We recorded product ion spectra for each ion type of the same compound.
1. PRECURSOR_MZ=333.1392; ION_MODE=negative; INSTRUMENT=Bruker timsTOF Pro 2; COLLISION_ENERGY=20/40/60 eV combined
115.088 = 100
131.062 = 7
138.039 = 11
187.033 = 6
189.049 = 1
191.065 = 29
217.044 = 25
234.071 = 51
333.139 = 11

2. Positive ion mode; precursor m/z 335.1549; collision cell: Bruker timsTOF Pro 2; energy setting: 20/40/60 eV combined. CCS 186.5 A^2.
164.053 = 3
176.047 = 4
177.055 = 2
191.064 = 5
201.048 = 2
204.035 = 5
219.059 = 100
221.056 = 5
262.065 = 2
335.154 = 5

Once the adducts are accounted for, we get 334.1465 from 333.1392 as [M-H]-, 334.1476 from 335.1549 as [M+H]+.
Question: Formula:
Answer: C16H22N4O2S
Question: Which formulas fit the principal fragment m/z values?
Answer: from the [M-H]- precursor, 234.071 C11H12N3OS-; 217.044 C11H9N2OS-; 191.065 C10H11N2S-; 138.039 C7H8NS-; 115.088 C5H11N2O-
Question: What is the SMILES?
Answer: Cc1cc(C)c(C#N)c(SC(C)C(=O)NC(=O)NCC(C)C)n1
